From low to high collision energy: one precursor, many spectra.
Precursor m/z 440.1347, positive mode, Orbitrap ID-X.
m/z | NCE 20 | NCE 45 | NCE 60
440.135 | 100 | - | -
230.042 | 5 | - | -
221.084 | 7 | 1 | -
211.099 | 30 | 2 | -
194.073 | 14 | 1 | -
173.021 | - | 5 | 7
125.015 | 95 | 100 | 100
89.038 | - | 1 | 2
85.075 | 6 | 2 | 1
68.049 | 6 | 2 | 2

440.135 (C21H22ClF3N3O2+) rules the low-energy spectrum, and 125.015 (C7H6Cl+) rules the high-energy one.
1. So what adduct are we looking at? [M+H]+
2. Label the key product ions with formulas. 211.099 C11H16ClN2+; 194.073 C11H13ClN+; 125.015 C7H6Cl+
3. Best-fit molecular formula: C21H21ClF3N3O2
4. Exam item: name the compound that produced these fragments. CCR2 antagonist 4
5. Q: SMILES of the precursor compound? O=C(CNC(=O)c1cccc(C(F)(F)F)c1)NC1CCN(Cc2ccc(Cl)cc2)C1
